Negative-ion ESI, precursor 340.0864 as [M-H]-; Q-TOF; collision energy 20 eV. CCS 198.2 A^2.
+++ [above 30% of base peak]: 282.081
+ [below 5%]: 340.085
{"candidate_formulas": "C12H21Cl2F4NO (+0.1 ppm), C11H15F4N5OS (+1.0 ppm), C15H19NO6S (+1.1 ppm), C10H19F4NO5S (+4.9 ppm), C13H16ClF4N3O (+5.5 ppm); 77 CHNOPSFCl formulas within 10 ppm", "formula": "C15H19NO6S", "smiles": "CN(CC1=CCCOC1)S(=O)(=O)c1ccc(OCC(=O)O)cc1"}
